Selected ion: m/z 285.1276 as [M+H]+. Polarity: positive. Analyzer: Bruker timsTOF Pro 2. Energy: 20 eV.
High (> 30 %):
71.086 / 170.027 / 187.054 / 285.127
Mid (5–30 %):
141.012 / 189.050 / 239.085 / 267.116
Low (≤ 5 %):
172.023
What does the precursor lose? H2O (water) to 267.116; C2H6O (ethanol) to 239.085
Which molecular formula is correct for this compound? C13H20N2O3S
Enter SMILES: CCOC(=O)c1csc(CNC(=O)C(C)(C)CC)n1
